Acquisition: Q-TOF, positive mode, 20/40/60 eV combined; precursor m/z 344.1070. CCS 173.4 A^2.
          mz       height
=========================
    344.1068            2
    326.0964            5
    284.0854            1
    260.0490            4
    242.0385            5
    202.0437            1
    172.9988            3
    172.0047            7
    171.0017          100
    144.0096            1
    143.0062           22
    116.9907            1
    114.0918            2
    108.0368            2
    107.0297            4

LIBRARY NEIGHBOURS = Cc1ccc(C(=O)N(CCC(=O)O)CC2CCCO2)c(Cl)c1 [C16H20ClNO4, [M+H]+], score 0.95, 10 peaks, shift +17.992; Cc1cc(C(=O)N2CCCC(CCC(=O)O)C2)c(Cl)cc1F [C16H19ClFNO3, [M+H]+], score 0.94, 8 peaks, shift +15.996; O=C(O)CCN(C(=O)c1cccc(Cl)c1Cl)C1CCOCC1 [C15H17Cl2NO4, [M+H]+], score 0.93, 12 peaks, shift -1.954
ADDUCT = [M+H]+
NEUTRAL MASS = 343.0987
FORMULA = C16H19ClFNO4
FRAGMENTS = 326.0964 C16H18ClFNO3+; 260.0490 C11H12ClFNO3+; 242.0385 C11H10ClFNO2+; 171.0017 C8H5ClFO+; 143.0062 C7H5ClF+; 107.0297 C7H4F+
NEUTRAL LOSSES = H2O (water) to 326.0964
SMILES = Cc1cc(C(=O)N(CCC(=O)O)C2CCOCC2)c(Cl)cc1F
